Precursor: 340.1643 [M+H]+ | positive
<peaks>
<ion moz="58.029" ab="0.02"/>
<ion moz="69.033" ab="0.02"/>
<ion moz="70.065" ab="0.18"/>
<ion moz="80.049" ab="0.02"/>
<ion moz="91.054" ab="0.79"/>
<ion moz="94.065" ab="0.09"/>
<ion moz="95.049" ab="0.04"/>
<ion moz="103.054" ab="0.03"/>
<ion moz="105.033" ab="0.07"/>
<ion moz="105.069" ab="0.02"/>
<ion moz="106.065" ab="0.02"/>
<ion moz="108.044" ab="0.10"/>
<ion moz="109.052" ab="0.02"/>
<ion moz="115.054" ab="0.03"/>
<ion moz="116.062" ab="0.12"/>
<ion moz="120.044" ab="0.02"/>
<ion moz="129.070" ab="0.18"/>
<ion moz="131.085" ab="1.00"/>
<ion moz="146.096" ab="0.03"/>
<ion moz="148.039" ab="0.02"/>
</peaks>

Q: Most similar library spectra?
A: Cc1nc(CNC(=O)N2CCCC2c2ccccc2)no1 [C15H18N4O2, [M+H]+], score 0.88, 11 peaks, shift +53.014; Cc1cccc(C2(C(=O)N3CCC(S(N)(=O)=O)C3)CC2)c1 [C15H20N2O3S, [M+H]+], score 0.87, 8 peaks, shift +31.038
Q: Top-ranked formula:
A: C19H21N3O3
Q: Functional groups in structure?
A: amide; urea; benzene ring; pyrrolidine
Q: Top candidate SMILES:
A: NC(=O)COc1ccc(NC(=O)N2CCCC2c2ccccc2)cc1
Q: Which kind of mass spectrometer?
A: Orbitrap ID-X
Q: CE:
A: NCE 60%
